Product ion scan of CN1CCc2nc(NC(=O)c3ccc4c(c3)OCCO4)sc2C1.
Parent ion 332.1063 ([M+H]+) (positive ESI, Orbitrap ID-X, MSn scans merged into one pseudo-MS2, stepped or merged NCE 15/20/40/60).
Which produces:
intense: m/z 163.039 [C9H7O3+], 289.064 [C14H13N2O3S+]
moderate: m/z 44.049 [C2H6N+], 79.054 [C6H7+], 107.013 [C6H3O2+], 153.054, 163.050, 332.106 [C16H18N3O3S+]
faint: m/z 55.018, 79.018 [C5H3O+]
